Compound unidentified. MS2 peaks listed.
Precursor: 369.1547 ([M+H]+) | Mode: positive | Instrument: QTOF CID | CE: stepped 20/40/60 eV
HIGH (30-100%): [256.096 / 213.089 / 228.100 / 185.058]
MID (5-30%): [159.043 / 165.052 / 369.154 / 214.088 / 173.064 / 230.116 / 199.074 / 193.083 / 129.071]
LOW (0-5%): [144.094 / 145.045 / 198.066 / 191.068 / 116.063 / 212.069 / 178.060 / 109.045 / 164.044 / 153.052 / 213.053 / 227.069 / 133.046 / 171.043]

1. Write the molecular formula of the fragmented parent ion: C17H20F3N4O2+
2. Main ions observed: 256.096 C13H13F3NO+, 230.116 C12H15F3N+, 228.100 C12H13F3N+, 213.089 C12H12F3+, 185.058 C10H8F3+
3. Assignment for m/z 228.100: C12H13F3N+
4. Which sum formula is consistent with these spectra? C17H19F3N4O2
5. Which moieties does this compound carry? urea; benzene ring; pyrrolidine; trifluoromethyl
6. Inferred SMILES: Cc1nonc1CNC(=O)N1CCC(C)(c2ccc(C(F)(F)F)cc2)C1
7. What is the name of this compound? 3-methyl-N-[(4-methyl-1,2,5-oxadiazol-3-yl)methyl]-3-[4-(trifluoromethyl)phenyl]pyrrolidine-1-carboxamide
